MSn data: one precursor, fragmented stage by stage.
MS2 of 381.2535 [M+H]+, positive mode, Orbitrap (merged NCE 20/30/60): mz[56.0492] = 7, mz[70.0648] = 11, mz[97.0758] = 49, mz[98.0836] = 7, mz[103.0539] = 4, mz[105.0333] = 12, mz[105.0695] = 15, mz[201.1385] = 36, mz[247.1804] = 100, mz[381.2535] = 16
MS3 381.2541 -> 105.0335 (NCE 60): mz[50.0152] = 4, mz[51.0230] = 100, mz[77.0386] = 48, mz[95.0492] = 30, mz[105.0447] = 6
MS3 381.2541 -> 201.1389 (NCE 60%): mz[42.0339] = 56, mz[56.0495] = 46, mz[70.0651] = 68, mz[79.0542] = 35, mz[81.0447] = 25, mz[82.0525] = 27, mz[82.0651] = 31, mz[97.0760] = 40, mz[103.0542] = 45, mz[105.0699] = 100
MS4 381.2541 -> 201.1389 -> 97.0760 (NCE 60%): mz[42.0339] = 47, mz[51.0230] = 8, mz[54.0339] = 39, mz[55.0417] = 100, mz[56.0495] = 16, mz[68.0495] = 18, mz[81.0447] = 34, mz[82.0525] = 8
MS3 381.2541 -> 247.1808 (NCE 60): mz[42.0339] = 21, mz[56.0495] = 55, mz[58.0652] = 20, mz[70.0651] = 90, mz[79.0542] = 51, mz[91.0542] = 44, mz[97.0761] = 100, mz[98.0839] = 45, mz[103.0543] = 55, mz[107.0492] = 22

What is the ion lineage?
C24H33N2O2+ -(C17H28N2O)-> C7H5O+
C24H33N2O2+ -(C11H16O2)-> C13H17N2+ -(C8H8)-> C5H9N2+
C24H33N2O2+ -(C9H10O)-> C15H23N2O+
Q: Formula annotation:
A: C24H32N2O2
Q: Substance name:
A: Eprazinone
Q: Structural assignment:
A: C(C)(CN1CCN(CC(OCC)c2ccccc2)CC1)C(=O)c1ccccc1
